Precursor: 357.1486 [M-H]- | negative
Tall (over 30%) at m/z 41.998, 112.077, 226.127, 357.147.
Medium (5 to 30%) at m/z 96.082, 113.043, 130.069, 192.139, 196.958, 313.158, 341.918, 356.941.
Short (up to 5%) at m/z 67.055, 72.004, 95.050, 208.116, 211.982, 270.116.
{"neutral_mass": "358.1562", "candidate_formulas": "C19H23ClN4O (-0.5 ppm), C16H26N2O5S (-1.0 ppm), C13H24F2N2O7 (+2.0 ppm), C12H20ClFN10 (+3.9 ppm), C15H29F2O3PS (+4.4 ppm); 36 CHNOPSFCl formulas within 5 ppm", "formula": "C16H26N2O5S", "precursor_ion": "C16H25N2O5S-", "class": "Amino acids, peptides, and analogues", "smiles": "CC1(C)CC1C(=O)NC(=CCCCCSCC(N)C(=O)O)C(=O)O", "name": "Cilastatin", "instrument": "Orbitrap ID-X, MSn scans merged into one pseudo-MS2", "collision_energy": "stepped or merged NCE 20/30/40/60"}
